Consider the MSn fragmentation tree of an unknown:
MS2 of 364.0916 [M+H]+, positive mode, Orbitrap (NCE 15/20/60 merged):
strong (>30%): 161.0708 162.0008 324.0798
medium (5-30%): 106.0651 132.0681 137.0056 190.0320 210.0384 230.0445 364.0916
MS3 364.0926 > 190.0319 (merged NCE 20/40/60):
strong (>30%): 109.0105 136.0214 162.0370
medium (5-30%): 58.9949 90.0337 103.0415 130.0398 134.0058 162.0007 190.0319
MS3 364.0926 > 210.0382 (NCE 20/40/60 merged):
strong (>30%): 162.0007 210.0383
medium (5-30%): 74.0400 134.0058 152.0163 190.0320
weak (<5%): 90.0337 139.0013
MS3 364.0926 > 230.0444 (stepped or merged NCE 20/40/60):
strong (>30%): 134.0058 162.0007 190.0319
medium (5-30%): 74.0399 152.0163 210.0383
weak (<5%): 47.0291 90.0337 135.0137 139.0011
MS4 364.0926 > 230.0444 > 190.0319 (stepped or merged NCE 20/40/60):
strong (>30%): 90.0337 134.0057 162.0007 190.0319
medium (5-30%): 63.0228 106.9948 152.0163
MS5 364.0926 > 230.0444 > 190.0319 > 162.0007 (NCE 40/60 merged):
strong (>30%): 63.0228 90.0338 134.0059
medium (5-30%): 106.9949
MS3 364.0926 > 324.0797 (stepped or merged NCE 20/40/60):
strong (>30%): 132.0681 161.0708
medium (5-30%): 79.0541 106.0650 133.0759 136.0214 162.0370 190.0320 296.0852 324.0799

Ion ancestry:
C17H16F2N3O2S+ -(C7H8F2N2O)-> C10H8NOS+
C17H16F2N3O2S+ -(C7H7FN2O)-> C10H9FNOS+
C17H16F2N3O2S+ -(C7H6N2O)-> C10H10F2NOS+ -(F2H2)-> C10H8NOS+ -(C2H4)-> C8H4NOS+
C17H16F2N3O2S+ -(F2H2)-> C17H14N3O2S+
{"formula": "C17H15F2N3O2S", "smiles": "O=C(NCCn1cc(-c2ccoc2)cn1)c1ccccc1SC(F)F"}
